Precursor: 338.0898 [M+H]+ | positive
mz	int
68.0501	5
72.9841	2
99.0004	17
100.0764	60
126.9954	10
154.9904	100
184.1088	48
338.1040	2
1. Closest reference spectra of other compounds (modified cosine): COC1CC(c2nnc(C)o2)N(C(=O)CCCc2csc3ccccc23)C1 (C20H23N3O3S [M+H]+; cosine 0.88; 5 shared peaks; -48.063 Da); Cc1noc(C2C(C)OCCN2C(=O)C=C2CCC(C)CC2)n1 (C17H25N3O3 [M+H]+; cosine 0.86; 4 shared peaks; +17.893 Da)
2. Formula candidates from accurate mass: C17H7N9 (+0.2 ppm), C15H16ClN3O4 (-1.2 ppm), C11H17FN3O6P (-4.1 ppm); 85 CHNOPSFCl formulas within 10 ppm
3. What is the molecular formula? C15H16ClN3O4
4. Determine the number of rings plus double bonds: 9
5. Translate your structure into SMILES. COC1CC(c2nc(C)no2)N(C(=O)c2ccc(Cl)cc2O)C1
6. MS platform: Bruker timsTOF Pro 2
7. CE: 20/40/60 eV combined
8. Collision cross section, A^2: 245.1
